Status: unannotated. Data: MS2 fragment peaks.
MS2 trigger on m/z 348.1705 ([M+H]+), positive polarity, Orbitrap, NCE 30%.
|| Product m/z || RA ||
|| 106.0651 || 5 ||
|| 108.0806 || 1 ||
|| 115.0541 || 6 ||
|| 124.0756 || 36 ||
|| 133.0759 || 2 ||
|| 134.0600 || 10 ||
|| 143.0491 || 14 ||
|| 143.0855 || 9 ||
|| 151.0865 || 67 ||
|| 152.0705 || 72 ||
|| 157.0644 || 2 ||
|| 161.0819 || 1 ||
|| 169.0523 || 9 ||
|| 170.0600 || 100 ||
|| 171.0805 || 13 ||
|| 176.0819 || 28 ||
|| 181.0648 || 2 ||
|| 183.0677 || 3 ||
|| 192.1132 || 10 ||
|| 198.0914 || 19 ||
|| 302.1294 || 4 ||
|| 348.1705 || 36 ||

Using [M+H]+, the arithmetic 348.1705 - 1.0073 gives 347.1632 Da for M.
Neutral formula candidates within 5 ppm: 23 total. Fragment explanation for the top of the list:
C21H21N3O2 -0.4 ppm, 100%
C11H19F2N9O2 +0.7 ppm, 72%
C12H23FN7O2P -0.8 ppm, 96%
C18H22FN3O3 -3.7 ppm, 100%
C14H18FN9O +4.0 ppm, 82%
Rather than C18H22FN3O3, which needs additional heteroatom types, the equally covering C21H21N3O2 is selected (-0.4 ppm, RDBE 13).
Main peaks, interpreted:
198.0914 C13H12NO+, loss of C8H10N2O
176.0819 C9H10N3O+, loss of C12H12O
171.0805 C12H11O+, loss of C9H11N3O
170.0600 C11H8NO+, loss of C10H14N2O
169.0523 C11H7NO+, loss of C10H15N2O
151.0865 C8H11N2O+, loss of C13H11NO
143.0855 C11H11+, loss of C10H11N3O2
143.0491 C10H7O+, loss of C11H15N3O
134.0600 C8H8NO+, loss of C13H14N2O
Possible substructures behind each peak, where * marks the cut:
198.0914 *N=Cc1c(OCC)ccc2ccccc12
176.0819 *C=NNC(=O)c1ccc(CC)cn1
171.0805 *c1c(OCC)ccc2ccccc12
170.0600 *N=Cc1c(O*)ccc2ccccc12
This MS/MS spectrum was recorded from c1ccc2c(C=NNC(=O)c3ccc(CC)cn3)c(OCC)ccc2c1, which has the formula C21H21N3O2.
